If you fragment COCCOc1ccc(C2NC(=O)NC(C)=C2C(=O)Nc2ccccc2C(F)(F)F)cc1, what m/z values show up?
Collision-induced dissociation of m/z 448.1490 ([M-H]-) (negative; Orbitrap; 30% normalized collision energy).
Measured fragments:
41.9981 54
82.0293 28
160.0373 86
160.0761 41
218.1180 25
244.0971 65
405.1428 100
448.1491 17
